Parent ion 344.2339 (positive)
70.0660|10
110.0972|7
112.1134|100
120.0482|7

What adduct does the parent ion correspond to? [M+H]+. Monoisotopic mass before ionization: 343.2260. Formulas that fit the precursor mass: C12H31ClFN7O (+1.0 ppm), C20H29N3O2 (+1.9 ppm), C17H33N3O2S (-7.9 ppm), C17H30F5N (-9.4 ppm); 21 CHNOPSFCl formulas within 10 ppm. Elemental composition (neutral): C20H29N3O2. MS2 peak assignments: 112.1134 C7H14N+; 110.0972 C7H12N+; 70.0660 C4H8N+. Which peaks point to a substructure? 70.0660 = pyrrolinium (proline/pyrrolidine immonium). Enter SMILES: CC(C)N1CCCC(C(=O)N2CCC(C(N)=O)(c3ccccc3)C2)C1. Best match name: 3-phenyl-1-[1-(propan-2-yl)piperidine-3-carbonyl]pyrrolidine-3-carboxamide. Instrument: Bruker timsTOF Pro 2. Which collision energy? 60 eV. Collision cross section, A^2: 194.4.
